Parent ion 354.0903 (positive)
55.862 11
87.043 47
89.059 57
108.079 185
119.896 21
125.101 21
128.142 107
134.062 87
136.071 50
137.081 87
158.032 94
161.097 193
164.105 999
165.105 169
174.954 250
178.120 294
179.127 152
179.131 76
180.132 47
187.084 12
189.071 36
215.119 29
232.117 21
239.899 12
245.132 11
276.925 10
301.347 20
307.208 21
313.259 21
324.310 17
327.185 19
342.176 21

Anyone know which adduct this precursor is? [M+Na]+. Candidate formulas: C15H22ClNO3S (+0.6 ppm), C21H14FNO2 (+0.7 ppm), C12H17N3O8 (-1.5 ppm), C11H24Cl2N3O2P (+8.3 ppm), C10H20Cl2FN5O2 (+9.9 ppm); 67 CHNOPSFCl formulas within 10 ppm. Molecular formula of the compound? C15H22ClNO3S. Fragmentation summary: 178.120 C9H17NNaO+; 164.105 C8H15NNaO+; 108.079 C5H11NNa+. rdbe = 5. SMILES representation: CC(C)C(C)NC(=O)C(C)(C)S(=O)(=O)c1ccc(Cl)cc1. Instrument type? Bruker timsTOF Pro 2. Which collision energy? 40 eV. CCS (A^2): 265.3.
